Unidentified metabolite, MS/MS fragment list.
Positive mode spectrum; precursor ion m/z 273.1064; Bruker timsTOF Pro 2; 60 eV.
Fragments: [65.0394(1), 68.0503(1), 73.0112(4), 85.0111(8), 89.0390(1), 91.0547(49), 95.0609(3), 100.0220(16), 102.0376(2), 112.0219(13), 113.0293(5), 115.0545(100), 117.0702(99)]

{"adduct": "[M+H]+", "neutral_mass": "272.0983", "precursor_ion": "C15H17N2OS+", "fragments": "117.0702 C9H9+; 115.0545 C9H7+; 91.0547 C7H7+", "diagnostic_ions": "91.0547 = benzyl/tropylium", "formula": "C15H16N2OS", "rdbe": "9", "groups": "amide; benzene ring; thiazole", "smiles": "Cc1ncsc1CNC(=O)C1CCc2ccccc21"}
